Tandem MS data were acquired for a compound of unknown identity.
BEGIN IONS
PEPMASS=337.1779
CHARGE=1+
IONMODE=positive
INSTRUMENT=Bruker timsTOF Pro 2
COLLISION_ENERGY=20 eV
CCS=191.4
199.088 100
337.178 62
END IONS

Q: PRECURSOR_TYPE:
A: [M+H]+
Q: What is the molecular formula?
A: C18H20N6O
Q: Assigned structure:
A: O=C(Nc1nnc(C2CC2)n1C)c1ccc(N2CCCC2)c(C#N)c1
